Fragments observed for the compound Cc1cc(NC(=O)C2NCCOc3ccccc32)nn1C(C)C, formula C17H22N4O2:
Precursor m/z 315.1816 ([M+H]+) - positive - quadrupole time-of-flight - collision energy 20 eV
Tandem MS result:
{"mz_values": [126.0671, 140.1189, 148.0764, 168.1137, 287.1872, 315.1823],
 "intensity_values": [25, 399, 1000, 135, 95, 351],
 "annotation": ["C5H8N3O+", "C7H14N3+", "C9H10NO+", "C8H14N3O+", "C16H23N4O+", "C17H23N4O2+"]}
CCS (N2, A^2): 177.0
